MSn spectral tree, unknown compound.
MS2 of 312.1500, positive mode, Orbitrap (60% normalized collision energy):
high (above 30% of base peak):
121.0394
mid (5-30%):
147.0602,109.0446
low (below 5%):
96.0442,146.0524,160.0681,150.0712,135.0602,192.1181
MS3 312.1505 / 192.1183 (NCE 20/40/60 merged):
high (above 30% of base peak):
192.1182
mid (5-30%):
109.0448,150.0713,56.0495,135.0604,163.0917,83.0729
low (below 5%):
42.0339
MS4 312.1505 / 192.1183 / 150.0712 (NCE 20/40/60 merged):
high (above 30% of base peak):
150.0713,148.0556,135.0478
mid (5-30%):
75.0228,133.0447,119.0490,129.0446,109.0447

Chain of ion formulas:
C18H19FN3O+, minus C6H4N2O gives C12H15FN+, minus C3H6 gives C9H9FN+
Adduct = [M+H]+
Formula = C18H18FN3O
Smiles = O=C(Nc1ccncc1)N1CCC(=Cc2ccccc2F)CC1
